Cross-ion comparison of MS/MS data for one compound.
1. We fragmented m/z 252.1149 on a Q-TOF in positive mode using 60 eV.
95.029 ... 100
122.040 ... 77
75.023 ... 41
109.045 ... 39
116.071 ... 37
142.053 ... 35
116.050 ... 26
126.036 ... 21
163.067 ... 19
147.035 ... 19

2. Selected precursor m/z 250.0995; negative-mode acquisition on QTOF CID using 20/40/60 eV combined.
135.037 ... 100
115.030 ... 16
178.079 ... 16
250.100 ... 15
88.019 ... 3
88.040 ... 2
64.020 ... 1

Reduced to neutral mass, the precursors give 251.1076 from 252.1149 as [M+H]+; 251.1068 from 250.0995 as [M-H]-.
1. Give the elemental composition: C12H14FN3O2
2. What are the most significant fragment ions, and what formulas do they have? from the [M+H]+ precursor, 122.040 C7H5FN+, 116.071 C5H10NO2+, 109.045 C7H6F+, 95.029 C6H4F+, 75.023 C6H3+
3. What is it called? N-{2-[(2-cyano-3-fluorophenyl)amino]ethyl}-2-methoxyacetamide
4. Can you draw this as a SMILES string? COCC(=O)NCCNc1cccc(F)c1C#N
